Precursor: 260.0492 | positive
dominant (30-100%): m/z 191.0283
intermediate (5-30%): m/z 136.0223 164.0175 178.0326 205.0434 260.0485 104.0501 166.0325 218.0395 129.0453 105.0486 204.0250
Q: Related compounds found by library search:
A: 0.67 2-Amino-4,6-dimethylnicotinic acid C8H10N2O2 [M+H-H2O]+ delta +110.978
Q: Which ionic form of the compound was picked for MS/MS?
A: [M+H]+
Q: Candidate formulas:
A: C8H12ClF2NO4 (-1.4 ppm), C12H9N3O2S (+1.5 ppm), C9H7F2N3O4 (+5.6 ppm); 30 CHNOPSFCl formulas within 10 ppm
Q: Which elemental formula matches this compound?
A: C12H9N3O2S
Q: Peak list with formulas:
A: 218.0395 C10H8N3OS+; 204.0250 C9H6N3OS+; 191.0283 C9H7N2OS+
Q: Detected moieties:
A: thiophene; pyrimidine
Q: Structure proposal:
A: c1conc1-c1nc2sc3c(c2c(=O)[nH]1)CCC3
Q: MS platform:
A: Bruker timsTOF Pro 2
Q: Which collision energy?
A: 40 eV
Q: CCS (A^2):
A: 151.6
